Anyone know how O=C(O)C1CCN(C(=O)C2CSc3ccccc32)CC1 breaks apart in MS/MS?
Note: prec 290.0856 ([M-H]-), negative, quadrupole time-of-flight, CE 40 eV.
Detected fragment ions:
128.0716;85[C6H10NO2-] 133.0119;10[C8H5S-] 135.0273;100[C8H7S-] 163.0234;5[C9H7OS-] 218.1030;2[C13H16NS-]
Collision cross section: 175.0
